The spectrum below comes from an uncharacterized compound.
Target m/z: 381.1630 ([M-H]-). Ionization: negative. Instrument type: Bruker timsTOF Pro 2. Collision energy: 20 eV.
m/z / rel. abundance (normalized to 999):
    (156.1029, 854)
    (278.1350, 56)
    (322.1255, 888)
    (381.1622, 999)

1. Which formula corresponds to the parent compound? C19H24F2N2O4
2. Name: 3-{1-[3-(2,6-difluorophenyl)-3-acetamidopropanoyl]piperidin-2-yl}propanoic acid
3. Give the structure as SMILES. c1(C(CC(=O)N2CCCCC2CCC(=O)O)NC(C)=O)c(F)cccc1F
